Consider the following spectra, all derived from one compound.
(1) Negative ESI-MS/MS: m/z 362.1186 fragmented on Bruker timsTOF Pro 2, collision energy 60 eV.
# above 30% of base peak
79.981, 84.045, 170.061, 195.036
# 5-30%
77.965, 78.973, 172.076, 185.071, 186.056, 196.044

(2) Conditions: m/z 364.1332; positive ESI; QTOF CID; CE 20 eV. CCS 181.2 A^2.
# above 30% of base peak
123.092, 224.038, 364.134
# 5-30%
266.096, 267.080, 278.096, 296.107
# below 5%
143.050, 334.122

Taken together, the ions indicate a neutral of 363.1259 from 362.1186 as [M-H]-, 363.1259 from 364.1332 as [M+H]+.
Q: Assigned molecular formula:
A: C17H21N3O4S
Q: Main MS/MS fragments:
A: from the [M-H]- precursor, 195.036 C9H9NO2S-, 170.061 C11H8NO-, 84.045 C4H6NO-, 79.981 H2NO2S-, 78.973 HNO2S-
Q: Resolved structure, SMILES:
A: NS(=O)(=O)c1cc(C(=O)N2CCN(C(=O)C3CC3)C2)cc2c1CCC2
